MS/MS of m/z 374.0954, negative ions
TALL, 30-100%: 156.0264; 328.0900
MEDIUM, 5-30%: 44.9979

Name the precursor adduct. [M+HCOO]-
Formula: C17H13F2N3O2
What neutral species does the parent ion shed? CH2O2 (formic acid from the adduct) to 328.0900
functional_groups: amide; benzene ring; aryl fluoride
Give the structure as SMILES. O=C(NCCc1nnc(-c2ccccc2)o1)c1ccc(F)c(F)c1
Instrument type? Orbitrap ID-X
Collision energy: 15% (normalized)
